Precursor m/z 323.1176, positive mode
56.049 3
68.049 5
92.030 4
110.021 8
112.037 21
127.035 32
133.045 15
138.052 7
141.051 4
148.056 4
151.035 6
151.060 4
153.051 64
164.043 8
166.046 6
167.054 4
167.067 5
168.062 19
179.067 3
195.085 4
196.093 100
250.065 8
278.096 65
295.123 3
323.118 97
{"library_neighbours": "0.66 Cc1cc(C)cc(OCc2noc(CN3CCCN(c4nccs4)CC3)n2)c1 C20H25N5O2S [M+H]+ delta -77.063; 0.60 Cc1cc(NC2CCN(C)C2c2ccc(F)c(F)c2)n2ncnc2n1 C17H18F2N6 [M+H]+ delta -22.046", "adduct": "[M+H]+", "formula": "C14H15F5N2O", "fragments": "278.096 C13H13F5N+, 250.065 C11H9F5N+, 196.093 C11H12F2N+, 168.062 C9H8F2N+, 153.051 C9H7F2+, 133.045 C9H6F+, 127.035 C7H5F2+, 112.037 C3H5F3N+", "groups": "lactam; primary amine; benzene ring; trifluoromethyl; aryl fluoride", "smiles": "NC1CCC(c2cccc(F)c2F)CN(CC(F)(F)F)C1=O", "instrument": "Orbitrap ID-X, MSn scans merged into one pseudo-MS2", "collision_energy": "stepped or merged NCE 20/40/45/60"}
